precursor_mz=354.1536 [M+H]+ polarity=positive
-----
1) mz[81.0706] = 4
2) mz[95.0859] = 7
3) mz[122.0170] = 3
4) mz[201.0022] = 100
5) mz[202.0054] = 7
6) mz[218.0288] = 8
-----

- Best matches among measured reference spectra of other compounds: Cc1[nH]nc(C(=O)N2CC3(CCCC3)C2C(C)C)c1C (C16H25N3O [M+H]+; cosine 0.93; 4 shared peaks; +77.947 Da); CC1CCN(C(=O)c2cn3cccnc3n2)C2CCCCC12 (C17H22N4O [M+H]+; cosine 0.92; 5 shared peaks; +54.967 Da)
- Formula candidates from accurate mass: C18H24FNO3S (+0.7 ppm), C15H29Cl2N3S (+1.1 ppm), C16H26F3NS2 (+1.3 ppm), C9H23F3N5O4P (+6.6 ppm), C11H24F4N3O3P (-8.0 ppm); 56 CHNOPSFCl formulas within 10 ppm
- What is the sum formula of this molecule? C18H24FNO3S
- Exercise: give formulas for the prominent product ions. 218.0288 C8H9FNO3S+; 201.0022 C8H6FO3S+; 95.0859 C7H11+; 81.0706 C6H9+
- Functional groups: amide, sulfone, benzene ring, pyrrolidine, aryl fluoride
- Structural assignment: CS(=O)(=O)c1ccc(F)c(C(=O)N2CCCC2C2CCCCC2)c1
- MS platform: Bruker timsTOF Pro 2
- Collision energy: 40 eV
- CCS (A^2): 186.8
